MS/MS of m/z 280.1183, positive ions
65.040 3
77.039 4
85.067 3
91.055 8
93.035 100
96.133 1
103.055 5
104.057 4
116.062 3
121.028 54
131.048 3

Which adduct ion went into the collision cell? [M+H]+. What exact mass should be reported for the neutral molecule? 279.1107. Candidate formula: C14H17NO5. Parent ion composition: C14H18NO5+. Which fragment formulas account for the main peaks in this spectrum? 121.028 C7H5O2+; 103.055 C8H7+; 93.035 C6H5O+; 91.055 C7H7+; 77.039 C6H5+. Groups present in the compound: carboxylic acid; amide; benzene ring. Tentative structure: O=C(O)CNC(=O)c1cccc(OCC2CCCO2)c1. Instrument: Bruker timsTOF Pro 2. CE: 60 eV.
